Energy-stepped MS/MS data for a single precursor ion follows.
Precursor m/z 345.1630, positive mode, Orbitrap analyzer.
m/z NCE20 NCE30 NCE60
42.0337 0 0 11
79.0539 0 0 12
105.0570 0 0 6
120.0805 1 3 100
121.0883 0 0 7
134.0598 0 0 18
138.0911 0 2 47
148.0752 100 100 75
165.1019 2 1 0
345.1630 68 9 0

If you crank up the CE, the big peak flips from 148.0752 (C9H10NO+) to 120.0805 (C8H10N+).
adduct	[M+H]+
fragments	148.0752 C9H10NO+, 134.0598 C8H8NO+, 120.0805 C8H10N+, 79.0539 C6H7+, 42.0337 C2H4N+
formula	C19H24N2O2S
smiles	CN(C)c1cccc(C(=O)NCC2(c3ccsc3)CCOCC2)c1
